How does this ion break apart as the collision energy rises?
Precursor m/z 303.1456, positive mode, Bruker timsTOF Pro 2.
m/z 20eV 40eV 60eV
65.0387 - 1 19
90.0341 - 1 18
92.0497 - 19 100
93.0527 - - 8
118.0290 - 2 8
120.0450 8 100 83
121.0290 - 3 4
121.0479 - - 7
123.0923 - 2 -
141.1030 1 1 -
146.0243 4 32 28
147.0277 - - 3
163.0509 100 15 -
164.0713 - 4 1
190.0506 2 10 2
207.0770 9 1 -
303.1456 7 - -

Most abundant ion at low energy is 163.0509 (C8H7N2O2+); at high energy it is 92.0497 (C6H6N+).
Adduct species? [M+H]+
What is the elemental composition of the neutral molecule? C15H18N4O3
Structure, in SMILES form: Cc1cc(C)n(CCOC(=O)c2ccc(NC(N)=O)cc2)n1
